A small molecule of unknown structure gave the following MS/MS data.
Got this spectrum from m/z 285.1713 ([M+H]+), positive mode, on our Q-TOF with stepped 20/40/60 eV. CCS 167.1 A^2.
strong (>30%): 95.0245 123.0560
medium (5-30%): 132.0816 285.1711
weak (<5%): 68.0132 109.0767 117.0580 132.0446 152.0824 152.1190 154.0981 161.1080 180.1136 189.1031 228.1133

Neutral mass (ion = [M+H]+): 285.1713 - 1.0073 = 284.1640 Da.
With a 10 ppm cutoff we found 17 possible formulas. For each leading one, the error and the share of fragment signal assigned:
C8H22ClFN8 +0.1 ppm, 96%
C16H20N4O +1.1 ppm, 100%
C13H21FN4O2 -2.9 ppm, 97%
Rather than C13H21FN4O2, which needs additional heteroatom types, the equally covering C16H20N4O is selected (+1.1 ppm, RDBE 9).
How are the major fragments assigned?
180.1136 C9H14N3O+, loss of C7H7N
132.0816 C9H10N+, loss of C7H11N3O
123.0560 C6H7N2O+, loss of C10H14N2
95.0245 C4H3N2O+, loss of C12H18N2
Structure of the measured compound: 1-(1-ethyl-1H-pyrazole-4-carbonyl)-4-methyl-2,3,4,5-tetrahydro-1H-1,4-benzodiazepine, C16H20N4O, CCn1cc(C(=O)N2CCN(C)Cc3ccccc32)cn1.
